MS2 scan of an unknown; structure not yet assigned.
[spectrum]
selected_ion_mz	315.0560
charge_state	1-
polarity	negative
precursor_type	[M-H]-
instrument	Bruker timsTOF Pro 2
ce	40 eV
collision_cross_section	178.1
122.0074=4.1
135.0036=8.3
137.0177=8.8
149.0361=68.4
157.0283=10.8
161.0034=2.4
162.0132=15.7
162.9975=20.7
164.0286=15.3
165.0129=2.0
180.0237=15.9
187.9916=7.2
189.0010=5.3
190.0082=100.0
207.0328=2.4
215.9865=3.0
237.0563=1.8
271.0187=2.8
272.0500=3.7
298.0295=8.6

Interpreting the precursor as [M-H]- gives M = 315.0560 + 1.0073, i.e. 316.0633 Da.
Accurate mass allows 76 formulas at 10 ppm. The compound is C14H12N4O3S (+0.8 ppm, 11 rings plus double bonds).
What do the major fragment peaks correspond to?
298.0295 C14H8N3O3S-, loss of ammonia (H3N)
272.0500 C13H10N3O2S-, loss of isocyanic acid (CHNO)
190.0082 C8H4N3OS-, loss of C6H7NO2
187.9916 C8H2N3OS-, loss of C6H9NO2
164.0286 C7H6N3S-, loss of C7H5NO3
162.9975 C7H3N2OS-, loss of C7H8N2O2
162.0132 C7H4N3S-, loss of C7H7NO3
Structure: Cc1occc1C(=O)Nc1nc(-c2c[nH]c(C(N)=O)c2)cs1 (C14H12N4O3S).
